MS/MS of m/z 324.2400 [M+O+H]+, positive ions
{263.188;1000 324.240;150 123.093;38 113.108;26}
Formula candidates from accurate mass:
C13H30FN5O2 (-1.8 ppm), C16H29N5O (+1.9 ppm), C13H33N5OS (-9.0 ppm); 6 CHNOPSFCl formulas within 10 ppm
Best-fit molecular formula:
C16H29N5O
Inferred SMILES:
Cc1n[nH]c(C)c1C(C)C(=O)N1CCN(CCN(C)C)CC1
Which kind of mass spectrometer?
Bruker timsTOF Pro 2
CE:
20 eV
CCS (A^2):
182.4
